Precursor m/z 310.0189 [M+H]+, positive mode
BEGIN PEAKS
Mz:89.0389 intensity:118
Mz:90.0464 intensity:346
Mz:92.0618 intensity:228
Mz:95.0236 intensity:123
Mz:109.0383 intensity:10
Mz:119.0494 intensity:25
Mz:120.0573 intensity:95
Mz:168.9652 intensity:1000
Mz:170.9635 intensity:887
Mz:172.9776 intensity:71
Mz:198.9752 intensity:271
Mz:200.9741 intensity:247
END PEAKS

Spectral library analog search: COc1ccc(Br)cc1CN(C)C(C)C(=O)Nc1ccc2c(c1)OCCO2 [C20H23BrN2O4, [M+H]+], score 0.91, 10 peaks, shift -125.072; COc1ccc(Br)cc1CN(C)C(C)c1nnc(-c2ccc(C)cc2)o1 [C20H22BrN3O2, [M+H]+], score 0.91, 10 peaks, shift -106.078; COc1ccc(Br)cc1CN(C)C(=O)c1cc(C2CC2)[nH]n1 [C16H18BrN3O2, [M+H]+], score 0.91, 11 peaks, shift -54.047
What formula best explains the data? C12H12BrN3O2
Substructure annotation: amide; methoxy; benzene ring; pyrazole; aryl bromide
Structure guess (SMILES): COc1ccc(Br)cc1CNC(=O)c1cc[nH]n1
MS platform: Bruker timsTOF Pro 2
Collision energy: 40 eV
Collision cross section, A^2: 160.0
